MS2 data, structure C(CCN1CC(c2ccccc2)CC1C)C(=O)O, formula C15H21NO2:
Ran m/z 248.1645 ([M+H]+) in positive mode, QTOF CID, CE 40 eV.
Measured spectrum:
| Peak m/z | RA [%] | annotation |
| :--- | :--- | :--- |
| 87.045 | 84 | C4H7O2+ |
| 91.055 | 100 | C7H7+ |
| 98.060 | 35 | C5H8NO+ |
| 112.076 | 62 | C6H10NO+ |
| 117.070 | 47 | C9H9+ |
| 120.081 | 36 | C8H10N+ |
| 130.080 | 32 | C10H10+ |
| 145.102 | 25 | C11H13+ |
CCS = 158.7
